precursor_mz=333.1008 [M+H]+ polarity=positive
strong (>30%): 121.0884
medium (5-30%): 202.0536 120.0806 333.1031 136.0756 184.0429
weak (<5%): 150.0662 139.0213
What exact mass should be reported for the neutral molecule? 332.0943
Possible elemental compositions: C9H17N8O2PS (+0.7 ppm), C15H16N4O3S (-2.4 ppm), C15H13F5N2O (-3.9 ppm), C8H22ClN6O2PS (-4.8 ppm); 38 CHNOPSFCl formulas within 5 ppm
What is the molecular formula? C15H16N4O3S
Predicted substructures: aniline nitrogen; sulfonamide; benzene ring
Identify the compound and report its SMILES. Cc1ccc(NS(=O)(=O)c2cc3c(=O)n(C)ncn3c2)cc1C
Proper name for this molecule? N-(3,4-DIMETHYLPHENYL)-2-METHYL-1-OXO-1H,2H-PYRROLO[1,2-D][1,2,4]TRIAZINE-7-SULFONAMIDE
Instrument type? Orbitrap ID-X
Which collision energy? NCE 20
